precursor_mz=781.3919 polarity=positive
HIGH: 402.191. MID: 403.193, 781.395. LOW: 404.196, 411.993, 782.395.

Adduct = [2M+Na]+
Formula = C21H25N5O2
Fragments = 402.191 C21H25N5NaO2+
Instrument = Bruker timsTOF Pro 2
Collision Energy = 20 eV
Ccs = 276.6
